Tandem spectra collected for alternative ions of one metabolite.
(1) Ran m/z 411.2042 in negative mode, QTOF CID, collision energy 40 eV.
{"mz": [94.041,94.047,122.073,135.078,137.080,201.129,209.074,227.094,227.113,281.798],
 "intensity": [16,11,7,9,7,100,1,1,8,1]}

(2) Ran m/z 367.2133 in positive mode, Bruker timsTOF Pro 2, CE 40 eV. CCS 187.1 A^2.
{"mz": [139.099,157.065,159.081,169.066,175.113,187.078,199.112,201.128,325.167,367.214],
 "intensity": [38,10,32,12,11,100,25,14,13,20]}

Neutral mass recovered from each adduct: 366.2060 from 411.2042 as [M+HCOO]-; 366.2060 from 367.2133 as [M+H]+.
{"formula": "C21H26N4O2", "fragments": "from the [M+H]+ precursor, 201.128 C14H17O+, 199.112 C14H15O+, 187.078 C12H11O2+, 159.081 C11H11O+, 139.099 C6H11N4+", "smiles": "CC(C)c1ccc2c(c1)C1(CCO2)CC1C(=O)N1CCn2cnnc2C1C"}
